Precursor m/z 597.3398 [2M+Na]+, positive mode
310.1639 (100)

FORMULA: C15H21N5O
INSTRUMENT: Bruker timsTOF Pro 2
COLLISION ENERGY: 20 eV
CCS: 229.3
